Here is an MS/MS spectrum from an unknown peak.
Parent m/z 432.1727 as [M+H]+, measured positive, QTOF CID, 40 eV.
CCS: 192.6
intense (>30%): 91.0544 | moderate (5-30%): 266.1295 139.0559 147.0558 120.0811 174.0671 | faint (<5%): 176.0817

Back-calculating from [M+H]+, 432.1727 - 1.0073 yields a neutral mass of 431.1654 Da.
Accurate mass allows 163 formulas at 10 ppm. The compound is C25H22FN3O3 (+2.1 ppm, 16 rings plus double bonds).
Here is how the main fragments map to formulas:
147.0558 C8H7N2O+, loss of C17H16FNO2
139.0559 C8H8FO+, loss of C17H15N3O2
120.0811 C8H10N+, loss of C17H13FN2O3
91.0544 C7H7+, loss of C18H16FN3O3; benzyl/tropylium
Observed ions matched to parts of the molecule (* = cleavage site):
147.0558 *c1nc2ccccc2c(=O)[nH]1
139.0559 *Cc1ccc(OC)c(F)c1
120.0811 *CN(*)Cc1ccccc1
91.0544 *Cc1ccccc1
The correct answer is N-benzyl-2-(3-fluoro-4-methoxyphenyl)-N-[(4-oxo-3,4-dihydroquinazolin-2-yl)methyl]acetamide, C25H22FN3O3, SMILES COc1ccc(CC(=O)N(Cc2ccccc2)Cc2nc3ccccc3c(=O)[nH]2)cc1F.
